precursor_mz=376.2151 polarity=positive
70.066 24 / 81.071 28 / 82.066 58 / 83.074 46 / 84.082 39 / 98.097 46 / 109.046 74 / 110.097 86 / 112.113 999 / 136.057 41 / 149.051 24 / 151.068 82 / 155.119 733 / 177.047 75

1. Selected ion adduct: [M+H]+
2. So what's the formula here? C19H26FN5O2
3. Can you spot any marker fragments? 109.046 = fluorobenzyl, 84.082 = tetrahydropyridinium (piperidine type)
4. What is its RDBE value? 9
5. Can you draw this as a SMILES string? Cc1cc(-c2noc(C(C)NC(=O)NCC3CCN(C)CC3)n2)ccc1F
6. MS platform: Bruker timsTOF Pro 2
7. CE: 60 eV
8. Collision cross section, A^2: 188.5
